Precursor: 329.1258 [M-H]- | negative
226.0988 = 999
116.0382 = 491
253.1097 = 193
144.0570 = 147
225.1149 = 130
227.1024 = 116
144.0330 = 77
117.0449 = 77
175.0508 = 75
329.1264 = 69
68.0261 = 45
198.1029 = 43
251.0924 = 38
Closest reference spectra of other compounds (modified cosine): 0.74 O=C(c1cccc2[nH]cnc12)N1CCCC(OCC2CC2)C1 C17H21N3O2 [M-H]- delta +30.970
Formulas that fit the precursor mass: C16H18N4O4 (+0.8 ppm), C10H24Cl2N6O2 (-2.1 ppm), C12H26O8S (-5.3 ppm), C10H20F2N4O6 (-6.1 ppm), C16H23FO4S (+9.0 ppm); 56 CHNOPSFCl formulas within 10 ppm
What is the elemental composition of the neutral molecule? C16H18N4O4
Annotate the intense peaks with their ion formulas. 253.1097 C14H13N4O-; 226.0988 C13H12N3O-; 144.0570 C8H6N3-
Canonical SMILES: c1cc(-n2cnnc2)ccc1C(=O)N1CCCC1(COC)C(=O)O
MS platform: Bruker timsTOF Pro 2
CE: stepped 20/40/60 eV
CCS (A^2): 179.0
